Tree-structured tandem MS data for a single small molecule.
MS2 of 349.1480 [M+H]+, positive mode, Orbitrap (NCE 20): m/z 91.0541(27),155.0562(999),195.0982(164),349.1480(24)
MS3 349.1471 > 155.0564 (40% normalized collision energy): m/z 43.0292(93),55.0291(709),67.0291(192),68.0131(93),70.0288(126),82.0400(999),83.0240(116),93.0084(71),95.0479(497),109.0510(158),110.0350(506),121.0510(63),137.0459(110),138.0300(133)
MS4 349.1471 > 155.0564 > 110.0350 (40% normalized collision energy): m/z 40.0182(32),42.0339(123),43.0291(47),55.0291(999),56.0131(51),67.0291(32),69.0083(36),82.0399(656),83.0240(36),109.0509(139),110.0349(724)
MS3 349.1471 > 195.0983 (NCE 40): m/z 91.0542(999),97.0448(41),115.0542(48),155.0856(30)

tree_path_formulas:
C17H19F2N4O2+ -(C12H12F2)-> C5H7N4O2+ -(CH3NO)-> C4H4N3O+
C17H19F2N4O2+ -(C5H6N4O2)-> C12H13F2+
formula: C17H18F2N4O2
smiles: O=C(NO)c1cnc(NC2(c3ccccc3)CCC(F)(F)CC2)nc1
